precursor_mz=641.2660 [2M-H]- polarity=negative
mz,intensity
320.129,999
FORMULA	C20H19NO3
INSTRUMENT	Bruker timsTOF Pro 2
COLLISION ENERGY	20 eV
CCS	256.3
